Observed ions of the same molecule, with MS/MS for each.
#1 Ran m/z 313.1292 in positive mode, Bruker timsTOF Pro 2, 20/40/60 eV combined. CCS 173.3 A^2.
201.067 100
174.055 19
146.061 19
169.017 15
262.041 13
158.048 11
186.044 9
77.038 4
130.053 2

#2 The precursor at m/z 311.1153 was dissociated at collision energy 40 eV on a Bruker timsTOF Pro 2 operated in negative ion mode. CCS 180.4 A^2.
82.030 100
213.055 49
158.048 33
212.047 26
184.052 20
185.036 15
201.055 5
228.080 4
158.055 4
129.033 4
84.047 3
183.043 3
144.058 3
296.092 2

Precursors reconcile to 312.1219 from 313.1292 as [M+H]+, 312.1226 from 311.1153 as [M-H]-.
Q: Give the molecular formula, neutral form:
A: C16H16N4O3
Q: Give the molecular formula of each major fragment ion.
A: from the [M+H]+ precursor, 201.067 C11H9N2O2+; 186.044 C10H6N2O2+; 169.017 C8HN4O+; 158.048 C9H6N2O+; 77.038 C6H5+
Q: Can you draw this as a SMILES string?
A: COc1ccc(-c2n[nH]cc2C(=O)NCc2cc(C)on2)cc1
